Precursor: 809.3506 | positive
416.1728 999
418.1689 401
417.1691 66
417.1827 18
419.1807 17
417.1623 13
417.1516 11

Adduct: [2M+Na]+
Formula: C20H28ClN3O3
Instrument: Bruker timsTOF Pro 2
Collision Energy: 20 eV
Ccs: 277.4
